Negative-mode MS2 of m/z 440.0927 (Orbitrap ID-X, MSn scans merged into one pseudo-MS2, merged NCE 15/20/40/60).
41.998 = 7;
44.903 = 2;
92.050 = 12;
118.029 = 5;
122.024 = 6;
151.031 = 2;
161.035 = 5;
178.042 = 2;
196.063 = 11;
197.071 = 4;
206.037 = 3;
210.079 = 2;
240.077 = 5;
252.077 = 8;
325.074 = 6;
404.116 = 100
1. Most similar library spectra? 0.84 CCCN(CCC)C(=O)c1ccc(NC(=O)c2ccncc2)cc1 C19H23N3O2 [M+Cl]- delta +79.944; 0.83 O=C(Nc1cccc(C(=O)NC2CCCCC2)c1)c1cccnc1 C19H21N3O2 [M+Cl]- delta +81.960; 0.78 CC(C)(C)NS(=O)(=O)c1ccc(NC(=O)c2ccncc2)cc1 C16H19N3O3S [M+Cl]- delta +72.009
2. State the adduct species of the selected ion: [M+Cl]-
3. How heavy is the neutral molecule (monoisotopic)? 405.1244
4. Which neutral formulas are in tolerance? C23H20ClN3O2 (-2.7 ppm), C14H27ClF2N3O2PS (+3.7 ppm), C16H20ClN9S (-4.4 ppm); 74 CHNOPSFCl formulas within 5 ppm
5. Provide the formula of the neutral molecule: C23H20ClN3O2
6. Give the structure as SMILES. c1(C(=O)NCC2(c3ccc(Cl)cc3)CC2)ccc(NC(=O)c2ccncc2)cc1
